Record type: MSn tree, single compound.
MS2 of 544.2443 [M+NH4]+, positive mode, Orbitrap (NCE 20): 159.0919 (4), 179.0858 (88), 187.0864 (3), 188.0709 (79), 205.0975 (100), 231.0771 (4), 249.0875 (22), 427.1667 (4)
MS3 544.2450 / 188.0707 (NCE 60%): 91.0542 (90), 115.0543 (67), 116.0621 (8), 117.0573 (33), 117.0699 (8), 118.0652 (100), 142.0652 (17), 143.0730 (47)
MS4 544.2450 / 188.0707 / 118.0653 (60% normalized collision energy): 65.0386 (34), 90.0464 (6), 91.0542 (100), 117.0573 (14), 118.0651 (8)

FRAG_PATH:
C31H34N3O6+, minus C20H24N2O4 gives C11H10NO2+, minus C3H2O2 gives C8H8N+
{"formula": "C31H30N2O6", "class": "Benzenoids / Fluorenes", "name": "Fmoc-D-Trp(Boc)-OH", "smiles": "CC(C)(C)OC(=O)n1cc(CC(NC(=O)OCC2c3ccccc3-c3ccccc32)C(=O)O)c2ccccc21"}
